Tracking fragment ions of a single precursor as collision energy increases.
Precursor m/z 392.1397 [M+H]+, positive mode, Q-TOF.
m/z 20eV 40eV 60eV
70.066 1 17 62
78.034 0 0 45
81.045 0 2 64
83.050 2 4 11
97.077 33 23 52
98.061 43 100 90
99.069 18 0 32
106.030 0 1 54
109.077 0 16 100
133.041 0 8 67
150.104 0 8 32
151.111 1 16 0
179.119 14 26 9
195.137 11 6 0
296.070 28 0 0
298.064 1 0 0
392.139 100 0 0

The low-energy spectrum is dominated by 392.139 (C17H22N5O4S+), the high-energy spectrum by 109.077 (C6H9N2+).
So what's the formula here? C17H21N5O4S. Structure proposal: CCn1cc(C2OCCCC2NS(=O)(=O)c2cnc3onc(C)c3c2)cn1.
